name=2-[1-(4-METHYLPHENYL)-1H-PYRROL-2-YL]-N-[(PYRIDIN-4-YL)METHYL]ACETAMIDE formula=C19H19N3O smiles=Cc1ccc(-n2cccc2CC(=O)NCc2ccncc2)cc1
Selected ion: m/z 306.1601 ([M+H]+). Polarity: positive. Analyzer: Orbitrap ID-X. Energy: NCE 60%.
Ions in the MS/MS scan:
m/z 80.050 (0.07), 92.050 (0.04), 93.057 (0.21), 106.065 (0.10), 107.060 (0.13), 108.068 (0.07), 135.055 (1.00), 143.086 (0.04), 149.071 (0.04), 154.065 (0.04), 155.073 (0.17), 170.097 (0.47)
